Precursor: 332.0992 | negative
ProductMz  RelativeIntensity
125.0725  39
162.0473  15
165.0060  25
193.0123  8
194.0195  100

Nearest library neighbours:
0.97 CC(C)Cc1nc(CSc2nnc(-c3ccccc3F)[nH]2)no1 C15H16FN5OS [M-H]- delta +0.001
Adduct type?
[M-H]-
Formula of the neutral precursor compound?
C15H16FN5OS
Total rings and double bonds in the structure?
10
Structure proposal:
c1(C(C)(C)C)nc(CSc2nnc(-c3ccccc3F)[nH]2)no1
Which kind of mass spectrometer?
Bruker timsTOF Pro 2
Energy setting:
40 eV
CCS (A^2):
182.2
